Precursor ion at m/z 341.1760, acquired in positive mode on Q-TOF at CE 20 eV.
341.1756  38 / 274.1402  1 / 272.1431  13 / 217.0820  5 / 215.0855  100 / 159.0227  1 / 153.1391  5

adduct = [M+H]+
formula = C14H24N6O2S
fragments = 272.1431 C12H22N3O2S+, 215.0855 C9H15N2O2S+, 153.1391 C9H17N2+
smiles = Cc1nn(CC(C)C)c(C)c1S(=O)(=O)NC(C)Cn1cncn1
